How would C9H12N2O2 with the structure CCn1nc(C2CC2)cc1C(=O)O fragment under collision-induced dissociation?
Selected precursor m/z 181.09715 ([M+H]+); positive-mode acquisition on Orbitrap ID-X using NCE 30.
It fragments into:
# Strong [> 30 %]
135.05522 [C7H7N2O+]	153.06562 [C7H9N2O2+]
# Medium [5–30 %]
95.04893	181.09710 [C9H13N2O2+]
# Weak [≤ 5 %]
77.03849	79.05406	109.07589 [C6H9N2+]	137.10717 [C8H13N2+]
